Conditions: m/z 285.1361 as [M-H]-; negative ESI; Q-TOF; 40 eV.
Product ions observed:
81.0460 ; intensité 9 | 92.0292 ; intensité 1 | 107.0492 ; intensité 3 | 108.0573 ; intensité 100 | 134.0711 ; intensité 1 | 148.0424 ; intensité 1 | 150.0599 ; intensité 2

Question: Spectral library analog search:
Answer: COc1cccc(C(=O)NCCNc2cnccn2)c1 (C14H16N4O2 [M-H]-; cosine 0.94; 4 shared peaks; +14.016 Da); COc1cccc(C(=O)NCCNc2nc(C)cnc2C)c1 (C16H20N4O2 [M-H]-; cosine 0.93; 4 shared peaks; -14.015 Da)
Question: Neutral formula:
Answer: C15H18N4O2
Question: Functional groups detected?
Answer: amide; methoxy; benzene ring
Question: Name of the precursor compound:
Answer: 3-methoxy-N-{2-[(6-methylpyrazin-2-yl)amino]ethyl}benzamide
Question: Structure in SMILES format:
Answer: COc1cccc(C(=O)NCCNc2cncc(C)n2)c1
